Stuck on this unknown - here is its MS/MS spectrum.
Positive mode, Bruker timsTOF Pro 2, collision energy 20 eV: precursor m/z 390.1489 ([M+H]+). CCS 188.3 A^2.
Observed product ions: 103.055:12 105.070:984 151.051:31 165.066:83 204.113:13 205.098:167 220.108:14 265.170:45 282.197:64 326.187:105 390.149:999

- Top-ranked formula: C19H23N3O4S
- Connectivity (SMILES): Cc1ccccc1CS(=O)(=O)NC1CCN(c2ccc(C(=O)O)cn2)CC1
- Identify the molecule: 6-{4-[(2-methylphenyl)methanesulfonamido]piperidin-1-yl}pyridine-3-carboxylic acid
